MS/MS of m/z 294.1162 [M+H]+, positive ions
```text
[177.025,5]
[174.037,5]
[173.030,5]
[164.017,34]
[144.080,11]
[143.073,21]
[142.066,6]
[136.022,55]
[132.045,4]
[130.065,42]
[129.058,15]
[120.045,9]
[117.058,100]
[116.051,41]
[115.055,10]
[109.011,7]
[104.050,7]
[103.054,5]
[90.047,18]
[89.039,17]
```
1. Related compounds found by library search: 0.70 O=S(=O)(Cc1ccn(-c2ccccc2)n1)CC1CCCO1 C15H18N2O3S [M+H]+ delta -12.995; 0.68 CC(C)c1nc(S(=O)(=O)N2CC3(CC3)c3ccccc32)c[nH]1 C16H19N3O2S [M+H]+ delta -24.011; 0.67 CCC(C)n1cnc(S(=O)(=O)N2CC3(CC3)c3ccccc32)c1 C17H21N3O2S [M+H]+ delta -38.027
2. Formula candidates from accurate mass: C15H19NO3S (+1.2 ppm), C16H12FN5 (+4.3 ppm), C11H19NO8 (-7.3 ppm); 26 CHNOPSFCl formulas within 10 ppm
3. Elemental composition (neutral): C15H19NO3S
4. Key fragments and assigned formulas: 164.017 C8H6NOS+; 136.022 C7H6NS+; 130.065 C9H8N+; 117.058 C8H7N+; 116.051 C8H6N+
5. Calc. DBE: 7
6. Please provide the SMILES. O=S(=O)(C1CCOCC1)N1CC2(CC2)c2ccccc21
7. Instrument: Bruker timsTOF Pro 2
8. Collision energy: 60 eV
9. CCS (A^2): 164.1
